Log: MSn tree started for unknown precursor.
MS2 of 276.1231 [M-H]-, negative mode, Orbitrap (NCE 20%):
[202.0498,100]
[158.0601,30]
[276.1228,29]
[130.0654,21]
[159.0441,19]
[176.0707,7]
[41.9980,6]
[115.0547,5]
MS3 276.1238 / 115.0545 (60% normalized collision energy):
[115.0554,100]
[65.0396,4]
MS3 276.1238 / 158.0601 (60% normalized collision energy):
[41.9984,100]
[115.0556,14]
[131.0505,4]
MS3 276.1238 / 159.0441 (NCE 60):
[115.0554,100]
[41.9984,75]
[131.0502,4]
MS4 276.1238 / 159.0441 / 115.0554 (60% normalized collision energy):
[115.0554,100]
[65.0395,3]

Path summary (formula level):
C15H18NO4-, minus C6H11NO4 gives C9H7-
C15H18NO4-, minus C5H10O3 gives C10H8NO-
C15H18NO4-, minus C5H11NO2 gives C10H7O2-, minus CO2 gives C9H7-
formula: C15H19NO4
class: Organoheterocyclic compounds / Tetrahydroisoquinolines
name: Boc-D-Tic-OH
smiles: CC(C)(C)OC(=O)N1Cc2ccccc2CC1C(=O)O
